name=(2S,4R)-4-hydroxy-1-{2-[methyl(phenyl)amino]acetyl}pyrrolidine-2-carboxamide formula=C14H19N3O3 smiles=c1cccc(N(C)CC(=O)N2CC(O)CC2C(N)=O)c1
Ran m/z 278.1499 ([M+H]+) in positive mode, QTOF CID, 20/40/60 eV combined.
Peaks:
77.0399 5 C6H5+
103.0553 3 C8H7+
104.0511 5 C7H6N+
105.0582 6 C7H7N+
118.0664 3 C8H8N+
120.0817 100 C8H10N+
278.1504 5 C14H20N3O3+
